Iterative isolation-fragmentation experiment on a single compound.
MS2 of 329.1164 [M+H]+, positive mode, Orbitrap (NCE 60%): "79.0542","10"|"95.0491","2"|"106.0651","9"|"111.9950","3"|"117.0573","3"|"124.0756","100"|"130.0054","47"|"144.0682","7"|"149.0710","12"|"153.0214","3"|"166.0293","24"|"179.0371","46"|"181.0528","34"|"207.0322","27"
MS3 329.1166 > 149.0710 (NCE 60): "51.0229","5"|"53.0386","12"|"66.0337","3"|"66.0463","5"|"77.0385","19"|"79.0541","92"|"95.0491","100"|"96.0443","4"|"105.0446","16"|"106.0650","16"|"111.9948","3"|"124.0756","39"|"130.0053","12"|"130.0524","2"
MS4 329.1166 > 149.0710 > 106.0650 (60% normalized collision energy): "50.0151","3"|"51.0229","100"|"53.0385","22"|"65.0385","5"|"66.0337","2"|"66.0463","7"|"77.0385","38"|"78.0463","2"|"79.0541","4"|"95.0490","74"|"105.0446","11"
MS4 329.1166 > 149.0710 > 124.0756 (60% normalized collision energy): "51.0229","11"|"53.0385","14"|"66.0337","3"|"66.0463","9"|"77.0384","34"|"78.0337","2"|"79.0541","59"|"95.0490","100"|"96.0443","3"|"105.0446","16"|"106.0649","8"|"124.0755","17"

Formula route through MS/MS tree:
C17H18ClN4O+ -(C9H9ClN2)-> C8H9N2O+ -(CHNO)-> C7H8N+
formula	C17H17ClN4O
smiles	c1cc2nc(CC)c(C(=O)NCc3cc(C)ccn3)n2cc1Cl
